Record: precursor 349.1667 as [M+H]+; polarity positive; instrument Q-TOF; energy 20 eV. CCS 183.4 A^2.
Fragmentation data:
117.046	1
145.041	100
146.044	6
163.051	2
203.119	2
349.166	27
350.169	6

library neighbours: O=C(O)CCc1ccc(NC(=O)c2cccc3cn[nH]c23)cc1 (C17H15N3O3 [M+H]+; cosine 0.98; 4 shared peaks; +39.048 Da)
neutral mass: 348.1586
formula: C20H20N4O2
fragments: 145.041 C8H5N2O+
smiles: CCN(C(=O)c1cccc2cn[nH]c12)C1CCN(c2ccccc2)C1=O
